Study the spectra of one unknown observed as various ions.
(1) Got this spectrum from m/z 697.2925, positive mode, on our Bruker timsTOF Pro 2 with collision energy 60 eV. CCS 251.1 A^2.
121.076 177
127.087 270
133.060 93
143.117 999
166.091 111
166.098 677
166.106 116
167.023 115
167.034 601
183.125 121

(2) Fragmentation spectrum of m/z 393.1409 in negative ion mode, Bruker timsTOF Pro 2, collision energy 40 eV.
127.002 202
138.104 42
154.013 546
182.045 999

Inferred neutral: 348.1426 from 697.2925 as [2M+H]+; 348.1427 from 393.1409 as [M+HCOO]-
Question: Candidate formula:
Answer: C17H21FN4OS
Question: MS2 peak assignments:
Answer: from the [M+HCOO]- precursor, 182.045 C9H9FNS-, 154.013 C7H5FNS-, 138.104 C7H12N3-, 127.002 C6H4FS-
Question: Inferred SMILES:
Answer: Cc1[nH]ncc1CCCNC(=O)NC1CCSc2c(F)cccc21
